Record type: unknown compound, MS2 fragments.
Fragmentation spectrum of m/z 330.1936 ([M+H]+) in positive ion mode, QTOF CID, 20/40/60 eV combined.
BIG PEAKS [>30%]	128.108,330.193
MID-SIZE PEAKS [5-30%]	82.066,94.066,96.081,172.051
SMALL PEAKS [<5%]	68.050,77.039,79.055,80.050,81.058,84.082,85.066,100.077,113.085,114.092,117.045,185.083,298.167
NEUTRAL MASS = 329.1852
FORMULA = C17H23N5O2
RDBE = 9
GROUPS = amide, methoxy, tertiary amine, benzene ring, pyrrolidine
SMILES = COC1CC(CN(C)C(=O)c2ncn(-c3ccccc3)n2)N(C)C1
